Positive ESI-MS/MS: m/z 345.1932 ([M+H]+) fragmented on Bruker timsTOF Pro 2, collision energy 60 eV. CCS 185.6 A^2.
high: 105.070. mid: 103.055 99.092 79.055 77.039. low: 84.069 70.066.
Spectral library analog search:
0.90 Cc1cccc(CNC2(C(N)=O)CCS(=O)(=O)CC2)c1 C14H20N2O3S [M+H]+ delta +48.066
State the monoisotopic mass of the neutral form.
344.1848
Which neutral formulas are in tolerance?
C18H24N4O3 (+3.1 ppm), C23H24N2O (-8.5 ppm), C11H29FN6OS2 (+9.0 ppm), C12H29ClN4O5 (+9.5 ppm); 41 CHNOPSFCl formulas within 10 ppm
What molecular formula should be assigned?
C18H24N4O3
Can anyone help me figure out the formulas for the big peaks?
105.070 C8H9+, 103.055 C8H7+, 79.055 C6H7+
rdbe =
9
Structure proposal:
COCc1noc(CN2CCN(C(=O)C(C)c3ccccc3)CC2)n1
Name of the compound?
(2S)-1-(4-{[3-(methoxymethyl)-1,2,4-oxadiazol-5-yl]methyl}piperazin-1-yl)-2-phenylpropan-1-one
